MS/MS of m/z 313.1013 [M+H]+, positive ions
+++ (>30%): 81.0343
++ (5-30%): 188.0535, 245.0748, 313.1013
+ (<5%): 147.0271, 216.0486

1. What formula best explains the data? C17H16N2O2S
2. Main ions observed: 245.0748 C13H13N2OS+; 216.0486 C12H10NOS+; 188.0535 C11H10NS+; 81.0343 C5H5O+
3. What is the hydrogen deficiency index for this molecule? 11
4. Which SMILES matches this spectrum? O=C(Cc1nc(Cc2ccccc2)cs1)NCc1ccco1
5. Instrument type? Bruker timsTOF Pro 2
6. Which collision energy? 20/40/60 eV combined
7. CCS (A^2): 176.8
